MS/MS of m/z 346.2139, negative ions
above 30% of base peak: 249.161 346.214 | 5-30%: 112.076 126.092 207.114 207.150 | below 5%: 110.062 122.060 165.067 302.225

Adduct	[M-H]-
Neutral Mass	347.2209
Candidate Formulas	C19H29N3O3 (+0.8 ppm), C12H29N9OS (-1.2 ppm), C16H33N3O3S (-8.9 ppm), C15H33N5S2 (+9.9 ppm); 19 CHNOPSFCl formulas within 10 ppm
Formula	C19H29N3O3
Precursor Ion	C19H28N3O3-
Smiles	C=C(C)C(C)(C)C(=O)N1CC2C(C1)C2NC(=O)CC(=O)NCC1CC1
Instrument	Bruker timsTOF Pro 2
Collision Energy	20 eV
Ccs	204.5
